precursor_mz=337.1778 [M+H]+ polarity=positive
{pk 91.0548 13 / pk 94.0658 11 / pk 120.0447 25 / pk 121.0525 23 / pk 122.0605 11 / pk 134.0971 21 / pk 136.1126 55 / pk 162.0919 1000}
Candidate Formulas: C18H20N6O (+2.0 ppm), C15H24N6OS (-8.1 ppm), C16H30Cl2N2O (-8.9 ppm); 41 CHNOPSFCl formulas within 10 ppm
Formula: C18H20N6O
Smiles: Cc1cc(C(=O)Nc2ccc(Cc3nnn[nH]3)cc2)c(C)n1C1CC1
Instrument: Bruker timsTOF Pro 2
Collision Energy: 40 eV
Ccs: 191.5
